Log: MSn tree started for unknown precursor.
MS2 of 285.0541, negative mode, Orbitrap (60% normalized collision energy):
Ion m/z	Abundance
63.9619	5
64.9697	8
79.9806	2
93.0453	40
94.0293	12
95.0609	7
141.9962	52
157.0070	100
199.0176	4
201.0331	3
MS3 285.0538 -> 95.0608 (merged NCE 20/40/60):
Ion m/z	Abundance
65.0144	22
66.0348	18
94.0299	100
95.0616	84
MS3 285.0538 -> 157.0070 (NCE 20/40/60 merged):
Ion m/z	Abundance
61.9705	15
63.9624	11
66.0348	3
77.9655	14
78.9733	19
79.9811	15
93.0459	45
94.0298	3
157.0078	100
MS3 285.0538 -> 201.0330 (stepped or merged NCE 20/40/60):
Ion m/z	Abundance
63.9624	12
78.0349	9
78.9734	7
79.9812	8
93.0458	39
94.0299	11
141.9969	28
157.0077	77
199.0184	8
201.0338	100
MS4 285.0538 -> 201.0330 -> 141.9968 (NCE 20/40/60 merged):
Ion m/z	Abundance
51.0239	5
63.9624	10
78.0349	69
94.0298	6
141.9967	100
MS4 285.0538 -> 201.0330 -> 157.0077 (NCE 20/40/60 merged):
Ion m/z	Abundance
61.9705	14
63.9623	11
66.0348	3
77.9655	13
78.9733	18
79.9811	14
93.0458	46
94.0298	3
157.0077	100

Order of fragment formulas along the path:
C11H13N2O5S- -(C6H8O3)-> C5H5N2O2S-
C11H13N2O5S- -(C4H4O2)-> C7H9N2O3S- -(C2H5NO)-> C5H4NO2S-
C11H13N2O5S- -(C4H4O2)-> C7H9N2O3S- -(C2H4O)-> C5H5N2O2S-
Which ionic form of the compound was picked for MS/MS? [M-H]-. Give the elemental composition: C11H14N2O5S. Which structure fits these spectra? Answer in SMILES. O=C(O)CC1CN(S(=O)(=O)c2cccnc2)CCO1.
